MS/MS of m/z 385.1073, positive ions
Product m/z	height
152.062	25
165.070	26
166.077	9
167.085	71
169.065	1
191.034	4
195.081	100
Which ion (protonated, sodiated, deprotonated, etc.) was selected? [M+H]+
Neutral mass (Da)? 384.0998
Provide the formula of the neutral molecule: C24H16O5
Give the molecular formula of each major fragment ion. 195.081 C14H11O+, 191.034 C10H7O4+, 167.085 C13H11+, 166.077 C13H10+, 165.070 C13H9+
Proposed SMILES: c1cccc(C(=O)C(OC(=O)c2cc3ccccc3oc2=O)c2ccccc2)c1
Proper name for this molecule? 2-oxo-1,2-diphenylethyl 2-oxo-2H-chromene-3-carboxylate
Instrument: Orbitrap ID-X
Which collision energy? merged NCE 15/20/60
